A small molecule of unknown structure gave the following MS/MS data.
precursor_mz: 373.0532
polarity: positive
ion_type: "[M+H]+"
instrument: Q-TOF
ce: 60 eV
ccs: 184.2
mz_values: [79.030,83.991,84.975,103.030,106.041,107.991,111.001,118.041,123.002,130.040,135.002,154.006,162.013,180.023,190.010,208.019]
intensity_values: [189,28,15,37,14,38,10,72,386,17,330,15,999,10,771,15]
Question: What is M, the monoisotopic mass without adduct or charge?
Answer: 372.0448
Question: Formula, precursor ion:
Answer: C17H14ClN4O2S+
Question: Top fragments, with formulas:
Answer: 162.013 C7H4N3S+; 123.002 C5H3N2S+
Question: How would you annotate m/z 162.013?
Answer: C7H4N3S+
Question: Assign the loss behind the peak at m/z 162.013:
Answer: C10H10ClNO2
Question: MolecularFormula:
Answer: C17H13ClN4O2S
Question: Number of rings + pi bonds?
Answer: 13
Question: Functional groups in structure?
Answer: amide, benzene ring, thiazole, aryl chloride
Question: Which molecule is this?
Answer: 6-chloro-2-methyl-4-[2-(pyrazin-2-yl)-1,3-thiazole-4-carbonyl]-3,4-dihydro-2H-1,4-benzoxazine
Question: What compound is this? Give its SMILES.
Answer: CC1CN(C(=O)c2csc(-c3cnccn3)n2)c2cc(Cl)ccc2O1
